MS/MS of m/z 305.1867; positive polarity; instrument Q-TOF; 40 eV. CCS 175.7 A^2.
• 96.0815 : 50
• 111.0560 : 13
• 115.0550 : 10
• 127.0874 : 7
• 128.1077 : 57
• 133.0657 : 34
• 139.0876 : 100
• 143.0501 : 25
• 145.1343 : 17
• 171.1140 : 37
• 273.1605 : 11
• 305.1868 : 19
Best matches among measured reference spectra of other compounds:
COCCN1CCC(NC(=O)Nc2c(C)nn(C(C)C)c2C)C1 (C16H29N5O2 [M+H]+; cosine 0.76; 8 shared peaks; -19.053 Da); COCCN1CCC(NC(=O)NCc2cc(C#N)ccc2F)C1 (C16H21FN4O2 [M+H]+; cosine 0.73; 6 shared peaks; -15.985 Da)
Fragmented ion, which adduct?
[M+H]+
What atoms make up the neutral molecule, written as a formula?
C17H24N2O3
Top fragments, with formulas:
171.1140 C8H15N2O2+, 145.1343 C7H17N2O+, 143.0501 C10H7O+, 139.0876 C7H11N2O+, 133.0657 C9H9O+, 128.1077 C7H14NO+, 111.0560 C5H7N2O+, 96.0815 C6H10N+
Single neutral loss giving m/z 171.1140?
C9H10O
Detected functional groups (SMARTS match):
amide; alcohol; methoxy; tertiary amine; benzene ring; pyrrolidine
Name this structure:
2-hydroxy-N-[1-(2-methoxyethyl)pyrrolidin-3-yl]-2,3-dihydro-1H-indene-2-carboxamide
Annotated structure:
C1(O)(C(=O)NC2CCN(CCOC)C2)Cc2ccccc2C1
